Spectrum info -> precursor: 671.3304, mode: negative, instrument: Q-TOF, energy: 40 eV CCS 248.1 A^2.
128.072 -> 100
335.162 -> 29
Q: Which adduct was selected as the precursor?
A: [2M-H]-
Q: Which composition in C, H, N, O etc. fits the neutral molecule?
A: C17H24N2O5
Q: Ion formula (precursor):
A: C34H47N4O10-
Q: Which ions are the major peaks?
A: 335.162 C17H23N2O5-, 128.072 C6H10NO2-
Q: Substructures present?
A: carboxylic acid, methoxy, urea, benzene ring, piperidine
Q: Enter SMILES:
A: COc1ccc(CCNC(=O)N2CCCC(C(=O)O)C2)c(OC)c1
